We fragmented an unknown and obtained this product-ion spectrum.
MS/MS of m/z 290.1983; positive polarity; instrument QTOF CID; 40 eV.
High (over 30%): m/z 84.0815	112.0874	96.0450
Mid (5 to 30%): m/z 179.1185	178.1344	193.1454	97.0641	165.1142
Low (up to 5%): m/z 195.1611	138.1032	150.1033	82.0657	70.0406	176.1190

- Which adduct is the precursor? [M+H]+
- From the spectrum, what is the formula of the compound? C15H23N5O
- Resolved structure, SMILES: Cc1oncc1CN1CCCCC1c1n[nH]c(C(C)C)n1
- What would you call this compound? 1-[(5-methyl-1,2-oxazol-4-yl)methyl]-2-[5-(propan-2-yl)-1H-1,2,4-triazol-3-yl]piperidine
